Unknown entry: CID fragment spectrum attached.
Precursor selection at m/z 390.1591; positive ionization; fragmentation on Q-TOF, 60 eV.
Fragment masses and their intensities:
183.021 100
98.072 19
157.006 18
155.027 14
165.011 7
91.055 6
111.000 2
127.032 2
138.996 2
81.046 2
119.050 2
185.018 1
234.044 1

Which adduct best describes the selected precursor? [M+H]+. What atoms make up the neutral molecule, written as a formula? C20H24ClN3O3. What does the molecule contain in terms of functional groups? amide; benzene ring; pyrazole; aryl chloride. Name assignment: 2-(8-chloro-2,3-dihydro-1,4-benzodioxin-6-yl)-N-(1-cyclohexyl-4-methyl-1H-pyrazol-3-yl)acetamide. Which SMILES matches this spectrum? Cc1cn(C2CCCCC2)nc1NC(=O)Cc1cc(Cl)c2c(c1)OCCO2.
